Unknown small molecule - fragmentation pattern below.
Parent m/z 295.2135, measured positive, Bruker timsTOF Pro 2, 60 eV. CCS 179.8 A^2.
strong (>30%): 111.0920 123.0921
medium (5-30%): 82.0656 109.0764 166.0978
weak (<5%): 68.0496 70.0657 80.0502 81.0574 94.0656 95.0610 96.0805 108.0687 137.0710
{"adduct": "[M+H]+", "formula": "C15H26N4O2", "smiles": "CCCC1CN(C(=O)NCc2c(C)nn(C)c2C)CCO1"}
